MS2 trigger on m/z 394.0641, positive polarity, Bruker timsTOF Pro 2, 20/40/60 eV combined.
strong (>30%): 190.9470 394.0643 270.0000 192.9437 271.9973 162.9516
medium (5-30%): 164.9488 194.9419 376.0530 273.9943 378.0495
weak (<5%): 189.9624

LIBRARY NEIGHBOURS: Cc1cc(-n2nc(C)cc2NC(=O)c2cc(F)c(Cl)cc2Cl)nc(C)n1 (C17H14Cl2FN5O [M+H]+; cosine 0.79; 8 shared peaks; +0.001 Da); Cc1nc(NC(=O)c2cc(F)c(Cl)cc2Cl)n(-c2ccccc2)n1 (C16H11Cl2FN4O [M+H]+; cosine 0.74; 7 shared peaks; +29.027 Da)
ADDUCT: [M+H]+
NEUTRAL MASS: 393.0559
CANDIDATE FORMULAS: C21H5F2N7 (-1.6 ppm), C17H14Cl2FN5O (+2.2 ppm), C28H8FNO (-5.5 ppm), C10H18F6NO4PS (-7.7 ppm); 193 CHNOPSFCl formulas within 10 ppm
FORMULA: C17H14Cl2FN5O
FRAGMENTS: 270.0000 C11H7Cl2FN3+; 190.9470 C7H2Cl2FO+; 162.9516 C6H2Cl2F+
SMILES: Cc1cc(C)nc(-n2nc(C)cc2NC(=O)c2cc(F)c(Cl)cc2Cl)n1
